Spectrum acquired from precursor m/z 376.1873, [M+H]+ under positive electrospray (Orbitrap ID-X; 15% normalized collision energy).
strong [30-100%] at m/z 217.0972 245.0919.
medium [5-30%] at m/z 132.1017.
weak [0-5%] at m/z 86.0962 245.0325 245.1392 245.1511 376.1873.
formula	C19H25N3O5
smiles	CCC(C)C(NC(=O)C(C(C)C)n1c(=O)[nH]c2ccccc2c1=O)C(=O)O
name	EiM07-17671
